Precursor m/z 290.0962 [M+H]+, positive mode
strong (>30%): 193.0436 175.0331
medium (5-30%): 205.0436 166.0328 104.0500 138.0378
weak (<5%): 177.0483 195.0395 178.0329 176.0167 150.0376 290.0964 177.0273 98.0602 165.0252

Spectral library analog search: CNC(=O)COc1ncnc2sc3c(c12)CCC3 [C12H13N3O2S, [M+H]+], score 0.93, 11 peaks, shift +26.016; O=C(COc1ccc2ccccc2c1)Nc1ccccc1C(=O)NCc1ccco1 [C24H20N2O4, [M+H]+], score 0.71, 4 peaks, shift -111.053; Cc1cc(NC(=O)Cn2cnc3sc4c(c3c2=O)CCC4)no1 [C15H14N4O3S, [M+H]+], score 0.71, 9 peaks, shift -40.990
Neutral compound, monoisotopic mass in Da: 289.0885
Candidate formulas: C8H14F3N3O5 (+1.3 ppm), C14H15N3O2S (+1.5 ppm), C6H20ClN7S2 (-7.2 ppm), C9H21FNO4PS (-8.2 ppm); 42 CHNOPSFCl formulas within 10 ppm
Elemental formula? C14H15N3O2S
Which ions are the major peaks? 205.0436 C10H9N2OS+; 193.0436 C9H9N2OS+; 177.0483 C9H9N2S+; 176.0167 C9H6NOS+; 175.0331 C9H7N2S+
Enter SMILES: C=CCNC(=O)COc1ncnc2sc3c(c12)CCC3
Instrument: Bruker timsTOF Pro 2
Which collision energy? 40 eV
CCS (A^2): 169.3
